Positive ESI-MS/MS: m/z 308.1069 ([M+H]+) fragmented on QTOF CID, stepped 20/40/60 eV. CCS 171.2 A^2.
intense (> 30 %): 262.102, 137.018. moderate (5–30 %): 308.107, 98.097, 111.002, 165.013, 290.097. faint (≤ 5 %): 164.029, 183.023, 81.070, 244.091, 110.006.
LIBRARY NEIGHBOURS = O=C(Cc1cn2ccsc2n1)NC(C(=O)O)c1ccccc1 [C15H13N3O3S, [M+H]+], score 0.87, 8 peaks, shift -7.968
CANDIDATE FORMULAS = C14H17N3O3S (+1.8 ppm), C11H15F6NO2 (-3.5 ppm), C8H20Cl2FN5O2 (+5.9 ppm), C14H17F4NS (-7.0 ppm), C14H20ClF2NS (+7.6 ppm); 46 CHNOPSFCl formulas within 10 ppm
FORMULA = C14H17N3O3S
NEUTRAL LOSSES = CH2O2 (formic acid (or H2O + CO)) to 262.102
SMILES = O=C(Cc1cn2ccsc2n1)NC1(C(=O)O)CCCCC1
